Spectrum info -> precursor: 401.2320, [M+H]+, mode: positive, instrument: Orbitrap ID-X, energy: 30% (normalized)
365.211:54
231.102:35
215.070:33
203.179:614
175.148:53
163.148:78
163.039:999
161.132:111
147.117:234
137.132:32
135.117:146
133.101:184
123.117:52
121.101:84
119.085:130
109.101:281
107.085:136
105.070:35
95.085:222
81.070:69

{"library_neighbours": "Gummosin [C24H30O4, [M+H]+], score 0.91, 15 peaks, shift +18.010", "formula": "C24H32O5", "fragments": "203.179 C15H23+, 163.039 C9H7O3+, 147.117 C11H15+, 109.101 C8H13+, 95.085 C7H11+", "np_class": "Shikimates and Phenylpropanoids / Coumarins / Simple coumarins", "groups": "alcohol; benzene ring", "smiles": "CC1(C)C(O)CCC2(C)C(COc3ccc4ccc(=O)oc4c3)C(C)(O)CCC12", "name": "7-[(2,6-dihydroxy-2,5,5,8a-tetramethyl-3,4,4a,6,7,8-hexahydro-1H-naphthalen-1-yl)methoxy]chromen-2-one"}
